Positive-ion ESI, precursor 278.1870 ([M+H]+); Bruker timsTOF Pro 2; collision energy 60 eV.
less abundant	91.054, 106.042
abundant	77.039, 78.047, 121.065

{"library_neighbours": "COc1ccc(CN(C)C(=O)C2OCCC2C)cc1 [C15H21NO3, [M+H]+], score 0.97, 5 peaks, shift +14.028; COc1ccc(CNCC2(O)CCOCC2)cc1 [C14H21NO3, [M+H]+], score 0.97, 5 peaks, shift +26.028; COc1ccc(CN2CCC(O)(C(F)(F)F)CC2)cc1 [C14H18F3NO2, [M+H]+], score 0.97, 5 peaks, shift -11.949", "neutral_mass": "277.1790", "candidate_formulas": "C8H23N9S (0.0 ppm), C15H23N3O2 (+2.5 ppm), C14H28ClNO2 (-4.1 ppm), C10H24ClN7 (+5.6 ppm), C8H20FN9O (+8.1 ppm); 8 CHNOPSFCl formulas within 10 ppm", "formula": "C15H23N3O2", "fragments": "121.065 C8H9O+; 91.054 C7H7+; 78.047 C6H6+; 77.039 C6H5+", "diagnostic_ions": "121.065 = methoxybenzyl; 91.054 = benzyl/tropylium; 77.039 = phenyl", "smiles": "COc1ccc(CN2CCCN(CC(N)=O)CC2)cc1"}
